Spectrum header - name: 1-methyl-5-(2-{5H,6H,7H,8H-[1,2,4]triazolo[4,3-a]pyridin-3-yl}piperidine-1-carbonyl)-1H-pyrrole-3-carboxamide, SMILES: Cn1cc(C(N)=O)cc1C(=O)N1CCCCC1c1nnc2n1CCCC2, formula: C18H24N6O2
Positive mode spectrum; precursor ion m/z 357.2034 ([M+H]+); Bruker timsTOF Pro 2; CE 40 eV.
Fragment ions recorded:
{124.087, 10} {151.051, 100} {233.140, 2}
{257.104, 3} {340.177, 5}
